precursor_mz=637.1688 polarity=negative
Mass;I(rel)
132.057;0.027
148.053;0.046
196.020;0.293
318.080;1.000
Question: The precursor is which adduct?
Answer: [2M-H]-
Question: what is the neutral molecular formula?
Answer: C16H17NO4S
Question: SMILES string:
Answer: c12cc(S(=O)(=O)N(C)c3cccc(O)c3)ccc1OC(C)C2
Question: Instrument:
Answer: Bruker timsTOF Pro 2
Question: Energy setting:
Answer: 40 eV
Question: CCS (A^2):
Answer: 246.6
